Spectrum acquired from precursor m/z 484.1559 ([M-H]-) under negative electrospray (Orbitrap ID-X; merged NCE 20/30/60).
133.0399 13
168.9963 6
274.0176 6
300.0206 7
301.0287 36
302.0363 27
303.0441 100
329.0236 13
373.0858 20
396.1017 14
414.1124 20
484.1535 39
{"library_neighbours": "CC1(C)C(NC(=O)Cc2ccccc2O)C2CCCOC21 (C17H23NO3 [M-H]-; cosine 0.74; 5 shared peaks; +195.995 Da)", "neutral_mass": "485.1630", "candidate_formulas": "C24H25ClFN5O3 (+0.4 ppm), C15H32N7O5PS2 (-2.5 ppm), C17H35F3NO5PS2 (-3.0 ppm), C15H33ClFN3O9S (+4.5 ppm); 157 CHNOPSFCl formulas within 5 ppm", "formula": "C24H25ClFN5O3", "precursor_ion": "C24H24ClFN5O3-", "groups": "amide, tertiary amine, aniline nitrogen, benzene ring, pyrimidine, aryl fluoride, aryl chloride", "smiles": "CN(C)CC=CC(=O)Nc1cc2c(Nc3ccc(F)c(Cl)c3)ncnc2cc1OC1CCOC1", "name": "Afatinib"}
